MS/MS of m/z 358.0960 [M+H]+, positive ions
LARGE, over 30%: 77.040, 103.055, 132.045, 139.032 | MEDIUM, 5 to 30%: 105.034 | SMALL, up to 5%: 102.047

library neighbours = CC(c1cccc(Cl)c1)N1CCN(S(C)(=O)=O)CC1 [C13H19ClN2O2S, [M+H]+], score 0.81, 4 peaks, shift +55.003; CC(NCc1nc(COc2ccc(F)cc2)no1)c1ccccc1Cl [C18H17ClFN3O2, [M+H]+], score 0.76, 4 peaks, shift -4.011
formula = C18H16ClN3O3
diagnostic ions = 77.040 = phenyl
smiles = c1(Cl)ccccc1C(C)NC(=O)Cn1c(=O)[nH]c(=O)c2ccccc21
instrument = Bruker timsTOF Pro 2
collision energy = 60 eV
ccs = 180.9
